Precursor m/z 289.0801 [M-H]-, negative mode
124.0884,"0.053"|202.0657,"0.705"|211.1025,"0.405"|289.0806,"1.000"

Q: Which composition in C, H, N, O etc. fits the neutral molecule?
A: C10H18N4O2S2
Q: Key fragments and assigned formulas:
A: 211.1025 C9H15N4S-
Q: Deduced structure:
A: CCc1nsc(NC2CCN(S(C)(=O)=O)CC2)n1
Q: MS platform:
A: Bruker timsTOF Pro 2
Q: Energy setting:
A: 20 eV
Q: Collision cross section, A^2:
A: 168.5
